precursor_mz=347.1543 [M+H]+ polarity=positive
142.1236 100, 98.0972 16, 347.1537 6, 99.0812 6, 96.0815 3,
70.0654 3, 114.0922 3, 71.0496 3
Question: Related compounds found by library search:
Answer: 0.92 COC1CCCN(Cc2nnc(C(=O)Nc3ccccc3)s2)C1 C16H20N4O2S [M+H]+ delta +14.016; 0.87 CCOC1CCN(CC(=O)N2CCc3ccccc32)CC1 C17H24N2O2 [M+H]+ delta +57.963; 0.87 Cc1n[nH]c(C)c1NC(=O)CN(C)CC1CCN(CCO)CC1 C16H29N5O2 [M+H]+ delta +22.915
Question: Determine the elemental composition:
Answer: C17H22N4O2S
Question: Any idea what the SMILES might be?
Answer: CCOC1CCN(Cc2nnc(C(=O)Nc3ccccc3)s2)CC1
Question: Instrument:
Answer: Bruker timsTOF Pro 2
Question: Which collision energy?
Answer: 20/40/60 eV combined
Question: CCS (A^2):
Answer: 192.8
